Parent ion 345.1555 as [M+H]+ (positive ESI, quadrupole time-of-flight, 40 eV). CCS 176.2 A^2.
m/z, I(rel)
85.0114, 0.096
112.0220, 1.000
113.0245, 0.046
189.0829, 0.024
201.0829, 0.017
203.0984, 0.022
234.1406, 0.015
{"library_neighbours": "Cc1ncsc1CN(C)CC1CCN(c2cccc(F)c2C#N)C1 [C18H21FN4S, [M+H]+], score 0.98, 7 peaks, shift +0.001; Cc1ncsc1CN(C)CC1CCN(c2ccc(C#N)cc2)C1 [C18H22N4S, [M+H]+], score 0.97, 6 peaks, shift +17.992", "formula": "C18H21FN4S", "smiles": "s1cnc(C)c1CN(C)CC1CCN(c2ccc(F)cc2C#N)C1"}
